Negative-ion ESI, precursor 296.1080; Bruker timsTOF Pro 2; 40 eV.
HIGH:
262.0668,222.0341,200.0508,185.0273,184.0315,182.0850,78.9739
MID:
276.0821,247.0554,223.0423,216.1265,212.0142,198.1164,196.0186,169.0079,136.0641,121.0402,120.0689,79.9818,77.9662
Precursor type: [M-H]-
Neutral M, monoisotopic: 297.1147
Assign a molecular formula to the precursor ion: C13H18N3O3S-
Can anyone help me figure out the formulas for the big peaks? 262.0668 C12H12N3O2S-; 200.0508 C7H10N3O2S-; 78.9739 HNO2S-
Note: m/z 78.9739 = HNO2S-
Name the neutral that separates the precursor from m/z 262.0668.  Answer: CH6O
Neutral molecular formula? C13H19N3O3S
Determine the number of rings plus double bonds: 6
What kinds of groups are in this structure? amide; aniline nitrogen; sulfonamide; benzene ring
Which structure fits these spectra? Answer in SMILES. CNc1ccc(S(N)(=O)=O)cc1NC(=O)C1CC1(C)C
